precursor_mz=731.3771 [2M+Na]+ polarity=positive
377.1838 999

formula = C21H26N2O3
precursor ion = C42H52N4NaO6+
instrument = Bruker timsTOF Pro 2
collision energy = 40 eV
ccs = 269.4
